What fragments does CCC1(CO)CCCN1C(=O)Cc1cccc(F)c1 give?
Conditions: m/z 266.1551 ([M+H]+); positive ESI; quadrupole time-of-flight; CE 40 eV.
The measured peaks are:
m/z = 67.056 height = 7 ion = C5H7+, m/z = 71.050 height = 6 ion = C4H7O+, m/z = 83.030 height = 6, m/z = 93.071 height = 5, m/z = 95.086 height = 30 ion = C7H11+, m/z = 109.045 height = 100 ion = C7H6F+, m/z = 112.113 height = 35 ion = C7H14N+, m/z = 113.097 height = 6 ion = C7H13O+
